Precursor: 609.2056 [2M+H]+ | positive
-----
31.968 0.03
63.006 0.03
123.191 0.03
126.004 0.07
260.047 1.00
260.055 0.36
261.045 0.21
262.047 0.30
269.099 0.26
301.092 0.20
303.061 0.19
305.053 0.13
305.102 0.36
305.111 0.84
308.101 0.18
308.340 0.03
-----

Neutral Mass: 304.0994
Formula: C14H16N4O2S
Rdbe: 9
Instrument: Bruker timsTOF Pro 2
Collision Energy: 20 eV
Ccs: 221.3
